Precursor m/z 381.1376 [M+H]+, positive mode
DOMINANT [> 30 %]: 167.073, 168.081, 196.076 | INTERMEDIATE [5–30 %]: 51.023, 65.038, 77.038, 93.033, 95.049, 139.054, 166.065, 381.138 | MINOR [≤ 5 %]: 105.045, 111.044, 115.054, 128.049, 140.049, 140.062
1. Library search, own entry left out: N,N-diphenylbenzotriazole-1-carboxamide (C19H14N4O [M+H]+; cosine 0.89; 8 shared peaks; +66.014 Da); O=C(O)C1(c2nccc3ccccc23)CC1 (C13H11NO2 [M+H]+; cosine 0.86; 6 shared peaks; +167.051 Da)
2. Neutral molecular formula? C20H20N4O2S
3. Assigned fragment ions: 196.076 C13H10NO+; 168.081 C12H10N+; 167.073 C12H9N+
4. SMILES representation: O=C(Oc1nsnc1N1CCCCC1)N(c1ccccc1)c1ccccc1
5. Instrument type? Orbitrap ID-X, MSn scans merged into one pseudo-MS2
6. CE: NCE 15/20/40/60 merged
